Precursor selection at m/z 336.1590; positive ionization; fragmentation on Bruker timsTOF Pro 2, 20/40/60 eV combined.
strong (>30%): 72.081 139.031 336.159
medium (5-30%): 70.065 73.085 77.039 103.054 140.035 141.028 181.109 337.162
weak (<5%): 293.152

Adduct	[M+H]+
Neutral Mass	335.1513
Precursor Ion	C16H23ClN5O+
Fragments	139.031 C8H8Cl+, 103.054 C8H7+, 72.081 C4H10N+
Diagnostic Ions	77.039 = phenyl
Formula	C16H22ClN5O
Rdbe	8
Groups	tertiary amine, urea, benzene ring, pyrazole, aryl chloride
Smiles	Cc1cc(CNC(=O)Nc2ccn(CCN(C)C)n2)ccc1Cl
